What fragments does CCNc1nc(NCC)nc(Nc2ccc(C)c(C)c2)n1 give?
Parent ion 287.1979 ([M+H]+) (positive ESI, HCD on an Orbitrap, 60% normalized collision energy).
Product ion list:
strong (>30%): 172.0865
medium (5-30%): 43.0289 68.0239 71.0600 96.0552 105.0695 [C8H9+] 113.0817 124.0864 141.1130 147.0912 200.1177 217.1444
